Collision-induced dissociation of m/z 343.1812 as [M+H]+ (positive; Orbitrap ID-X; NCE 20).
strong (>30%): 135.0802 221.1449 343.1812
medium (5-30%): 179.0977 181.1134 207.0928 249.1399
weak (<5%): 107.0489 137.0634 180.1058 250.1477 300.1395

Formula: C20H23FN2O2
Smiles: CCC(Oc1ccccc1)C(=O)N1CCN(c2ccc(F)cc2)CC1
